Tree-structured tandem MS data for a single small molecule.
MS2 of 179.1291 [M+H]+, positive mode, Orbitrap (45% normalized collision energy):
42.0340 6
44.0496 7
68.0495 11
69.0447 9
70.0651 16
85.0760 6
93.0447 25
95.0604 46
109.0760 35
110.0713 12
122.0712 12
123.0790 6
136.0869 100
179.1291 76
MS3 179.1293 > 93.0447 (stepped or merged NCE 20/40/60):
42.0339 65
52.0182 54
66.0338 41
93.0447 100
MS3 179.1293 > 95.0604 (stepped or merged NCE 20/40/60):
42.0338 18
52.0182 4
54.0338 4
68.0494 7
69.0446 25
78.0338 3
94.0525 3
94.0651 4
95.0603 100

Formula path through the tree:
C9H15N4+ -(C4H10N2)-> C5H5N2+
C9H15N4+ -(C4H8N2)-> C5H7N2+
Top-ranked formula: C9H14N4. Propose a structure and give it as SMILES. Cc1nccc(N2CCNCC2)n1.
